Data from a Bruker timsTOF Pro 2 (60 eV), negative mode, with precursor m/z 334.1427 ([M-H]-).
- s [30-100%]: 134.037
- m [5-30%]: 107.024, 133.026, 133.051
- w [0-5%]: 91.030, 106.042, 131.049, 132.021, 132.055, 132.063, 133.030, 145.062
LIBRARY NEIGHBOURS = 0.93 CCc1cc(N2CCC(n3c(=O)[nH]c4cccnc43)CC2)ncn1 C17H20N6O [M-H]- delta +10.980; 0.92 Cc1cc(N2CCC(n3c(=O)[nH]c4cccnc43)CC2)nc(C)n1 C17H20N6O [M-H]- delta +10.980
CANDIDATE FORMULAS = C17H17N7O (+1.5 ppm), C17H25N3S2 (+2.9 ppm), C12H17F4N7 (+5.4 ppm), C11H22ClN7O3 (+8.1 ppm), C11H21F4N3O4 (+9.4 ppm); 46 CHNOPSFCl formulas within 10 ppm
FORMULA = C17H17N7O
FRAGMENTS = 134.037 C6H4N3O-; 133.051 C6H5N4-; 106.042 C5H4N3-
NAME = 3-(1-{7H-pyrrolo[2,3-d]pyrimidin-4-yl}piperidin-4-yl)-1H,2H,3H-imidazo[4,5-b]pyridin-2-one
SMILES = O=c1[nH]c2cccnc2n1C1CCN(c2ncnc3[nH]ccc23)CC1
